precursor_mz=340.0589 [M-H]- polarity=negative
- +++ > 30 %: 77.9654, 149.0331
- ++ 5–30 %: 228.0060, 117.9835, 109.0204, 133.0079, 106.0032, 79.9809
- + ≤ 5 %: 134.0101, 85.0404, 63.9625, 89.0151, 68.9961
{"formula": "C11H14F3N3O4S", "smiles": "Cn1cc(S(=O)(=O)NC2CCC(C(=O)O)C2)c(C(F)(F)F)n1", "instrument": "Bruker timsTOF Pro 2", "collision_energy": "60 eV", "ccs": "161.8"}
